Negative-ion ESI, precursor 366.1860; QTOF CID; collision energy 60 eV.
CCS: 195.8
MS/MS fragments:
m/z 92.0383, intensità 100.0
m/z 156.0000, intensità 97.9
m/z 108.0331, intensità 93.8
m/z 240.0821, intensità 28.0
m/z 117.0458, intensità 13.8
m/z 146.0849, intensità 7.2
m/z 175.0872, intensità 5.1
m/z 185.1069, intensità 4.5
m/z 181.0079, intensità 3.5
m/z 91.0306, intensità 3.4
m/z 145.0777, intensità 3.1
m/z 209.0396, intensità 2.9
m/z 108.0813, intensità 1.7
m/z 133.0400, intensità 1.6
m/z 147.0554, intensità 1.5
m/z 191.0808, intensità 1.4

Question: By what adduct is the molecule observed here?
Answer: [M-H]-
Question: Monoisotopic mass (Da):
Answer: 367.1930
Question: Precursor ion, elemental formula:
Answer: C18H28N3O3S-
Question: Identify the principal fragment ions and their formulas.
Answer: 185.1069 C12H13N2-; 181.0079 C7H5N2O2S-; 175.0872 C10H11N2O-; 156.0000 C5H4N2O2S-; 146.0849 C9H10N2-; 145.0777 C9H9N2-; 92.0383 C5H4N2-; 91.0306 C5H3N2-
Question: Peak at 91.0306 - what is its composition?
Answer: C5H3N2-
Question: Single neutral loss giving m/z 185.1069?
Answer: C6H15NO3S
Question: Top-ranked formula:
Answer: C18H29N3O3S
Question: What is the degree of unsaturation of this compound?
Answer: 6
Question: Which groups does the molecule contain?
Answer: alcohol, sulfonamide, pyridine, piperidine
Question: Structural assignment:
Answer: CC(C)C(O)C1(CNc2ccc(S(=O)(=O)N3CCCCC3)cn2)CC1
